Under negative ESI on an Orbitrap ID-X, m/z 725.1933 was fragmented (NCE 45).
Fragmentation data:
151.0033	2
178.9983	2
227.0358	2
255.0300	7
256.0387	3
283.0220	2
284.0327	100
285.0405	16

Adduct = [M-H]-
Neutral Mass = 726.2007
Precursor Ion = C32H37O19-
Fragments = 285.0405 C15H9O6-; 284.0327 C15H8O6-; 255.0300 C14H7O5-
Diagnostic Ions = 151.0033 = flavonoid A-ring RDA ion (1,3A-)
Formula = C32H38O19
Rdbe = 14
Class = Phenylpropanoids and polyketides / Flavonoids
Np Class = Shikimates and Phenylpropanoids / Flavonoids
Groups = phenol, alcohol, glycoside, benzene ring
Smiles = CC1OC(OCC2OC(Oc3c(-c4ccc(O)cc4)oc4cc(O)cc(O)c4c3=O)C(OC3OCC(O)C(O)C3O)C(O)C2O)C(O)C(O)C1O
Name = Camelliaside B
Main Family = Fabaceae
